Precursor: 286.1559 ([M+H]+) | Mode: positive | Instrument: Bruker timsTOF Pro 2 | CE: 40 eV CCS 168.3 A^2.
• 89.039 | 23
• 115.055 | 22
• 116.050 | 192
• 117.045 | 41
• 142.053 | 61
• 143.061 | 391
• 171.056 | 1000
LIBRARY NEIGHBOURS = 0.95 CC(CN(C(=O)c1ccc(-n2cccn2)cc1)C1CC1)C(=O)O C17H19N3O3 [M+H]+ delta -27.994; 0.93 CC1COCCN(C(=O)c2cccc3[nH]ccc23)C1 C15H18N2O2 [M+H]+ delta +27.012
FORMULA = C16H19N3O2
FRAGMENTS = 171.056 C10H7N2O+, 143.061 C9H7N2+, 142.053 C9H6N2+, 116.050 C8H6N+
SMILES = CC1COCCN(C(=O)c2ccc(-n3cccn3)cc2)C1
